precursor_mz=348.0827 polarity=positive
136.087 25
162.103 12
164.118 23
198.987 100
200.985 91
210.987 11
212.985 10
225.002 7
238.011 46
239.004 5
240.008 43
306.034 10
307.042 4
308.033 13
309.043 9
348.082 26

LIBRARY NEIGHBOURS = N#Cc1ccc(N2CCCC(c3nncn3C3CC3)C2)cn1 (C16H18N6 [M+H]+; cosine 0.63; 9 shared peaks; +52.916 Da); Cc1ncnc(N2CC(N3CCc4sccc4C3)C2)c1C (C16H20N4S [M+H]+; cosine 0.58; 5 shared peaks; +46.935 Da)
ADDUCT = [M+H]+
NEUTRAL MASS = 347.0746
FORMULA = C15H18BrN5
SMILES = Brc1cncc(N2CCCC(c3nncn3C3CC3)C2)c1
INSTRUMENT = Bruker timsTOF Pro 2
COLLISION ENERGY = 40 eV
CCS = 175.3
